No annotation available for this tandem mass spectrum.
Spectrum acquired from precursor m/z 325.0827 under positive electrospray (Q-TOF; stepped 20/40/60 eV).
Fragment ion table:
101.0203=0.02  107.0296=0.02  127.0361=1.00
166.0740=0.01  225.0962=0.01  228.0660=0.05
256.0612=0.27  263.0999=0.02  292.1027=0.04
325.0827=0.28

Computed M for [M+H]+: 325.0827 - 1.0073 = 324.0754
86 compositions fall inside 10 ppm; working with C15H14F2N2O2S (+3.1 ppm; RDBE 9).
Product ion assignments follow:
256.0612 C12H12F2NOS+, loss of C3H3NO
228.0660 C11H12F2NS+, loss of C4H3NO2
127.0361 C7H5F2+, loss of C8H10N2O2S
Proposed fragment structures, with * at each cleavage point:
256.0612 *SC1CCCN(Cc2ccc(F)cc2F)C1=O
127.0361 *Cc1ccc(F)cc1F
Final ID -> O=C1C(Sc2ncco2)CCCN1Cc1ccc(F)cc1F | C15H14F2N2O2S
